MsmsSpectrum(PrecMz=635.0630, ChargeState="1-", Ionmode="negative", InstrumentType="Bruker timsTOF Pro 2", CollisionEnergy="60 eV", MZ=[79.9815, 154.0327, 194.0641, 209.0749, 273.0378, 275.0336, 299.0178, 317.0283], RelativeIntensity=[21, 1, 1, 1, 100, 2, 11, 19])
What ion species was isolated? [2M-H]-
MolecularFormula: C11H14N2O5S2
Enter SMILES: Cc1sc(C(=O)N2CCCC2C(=O)O)cc1S(N)(=O)=O
Compound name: 1-(5-methyl-4-sulfamoylthiophene-2-carbonyl)pyrrolidine-2-carboxylic acid
